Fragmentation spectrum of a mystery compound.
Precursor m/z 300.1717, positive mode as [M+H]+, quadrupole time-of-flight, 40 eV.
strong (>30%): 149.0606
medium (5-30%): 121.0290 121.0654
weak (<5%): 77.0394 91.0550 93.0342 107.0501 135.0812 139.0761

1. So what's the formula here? C17H21N3O2
2. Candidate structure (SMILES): CCOc1cccc(C(=O)N2CCC(n3ccnc3)CC2)c1
